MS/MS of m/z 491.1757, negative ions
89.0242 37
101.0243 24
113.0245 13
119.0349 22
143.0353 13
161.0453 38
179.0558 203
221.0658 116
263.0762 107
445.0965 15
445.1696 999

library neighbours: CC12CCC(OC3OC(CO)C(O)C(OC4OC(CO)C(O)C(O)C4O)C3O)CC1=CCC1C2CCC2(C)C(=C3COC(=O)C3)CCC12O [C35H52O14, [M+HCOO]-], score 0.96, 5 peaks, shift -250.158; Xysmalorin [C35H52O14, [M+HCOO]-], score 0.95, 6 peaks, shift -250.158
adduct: [M+HCOO]-
neutral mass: 446.1788
candidate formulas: C13H27FN6O10 (+0.5 ppm), C10H27F5N10S2 (-1.5 ppm), C19H31ClF4N2OS (-1.5 ppm), C20H30O11 (-2.9 ppm), C22H33ClFO4P (-3.1 ppm); 101 CHNOPSFCl formulas within 5 ppm
formula: C20H30O11
fragments: 445.1696 C20H29O11-, 263.0762 C10H15O8-, 221.0658 C8H13O7-, 179.0558 C6H11O6-, 161.0453 C6H9O5-
neutral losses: CH2O2 (formic acid from the adduct) to 445.1696
class: Organic oxygen compounds > Organooxygen compounds > Carbohydrates and carbohydrate conjugates
name: Phenethyl sophoroside
smiles: OCC1OC(OC2C(OCCc3ccccc3)OC(CO)C(O)C2O)C(O)C(O)C1O
instrument: Orbitrap ID-X
collision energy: NCE 15
